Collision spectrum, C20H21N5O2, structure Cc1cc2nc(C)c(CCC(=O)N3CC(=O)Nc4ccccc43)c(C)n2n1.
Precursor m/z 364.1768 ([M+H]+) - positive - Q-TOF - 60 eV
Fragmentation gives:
# intense [above 30% of base peak]
174.1032
# moderate [5-30%]
106.0655	119.0615	133.0768	147.0927	160.0875	188.1195
